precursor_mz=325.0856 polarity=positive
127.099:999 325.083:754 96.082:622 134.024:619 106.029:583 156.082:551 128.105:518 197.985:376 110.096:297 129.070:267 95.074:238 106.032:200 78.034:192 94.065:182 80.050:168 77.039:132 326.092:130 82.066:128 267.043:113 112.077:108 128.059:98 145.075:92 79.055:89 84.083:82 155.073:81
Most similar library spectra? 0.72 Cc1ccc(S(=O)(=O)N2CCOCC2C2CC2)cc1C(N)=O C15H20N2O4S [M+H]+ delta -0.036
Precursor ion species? [M+H]+
Elemental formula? C14H16N2O5S
Canonical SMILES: O=c1[nH]c2ccc(S(=O)(=O)N3CCOCC3C3CC3)cc2o1
MS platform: Bruker timsTOF Pro 2
CE: 20/40/60 eV combined
Collision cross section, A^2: 175.6
